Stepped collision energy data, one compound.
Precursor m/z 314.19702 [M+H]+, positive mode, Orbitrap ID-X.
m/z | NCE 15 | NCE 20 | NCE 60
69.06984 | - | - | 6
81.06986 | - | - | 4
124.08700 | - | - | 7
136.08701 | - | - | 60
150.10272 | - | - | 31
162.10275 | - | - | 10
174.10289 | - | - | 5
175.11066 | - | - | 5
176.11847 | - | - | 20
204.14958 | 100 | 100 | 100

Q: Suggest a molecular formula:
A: C17H23N5O
Q: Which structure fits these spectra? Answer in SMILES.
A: CCc1cnc(N2CCC(COc3ccc(C)nn3)CC2)nc1
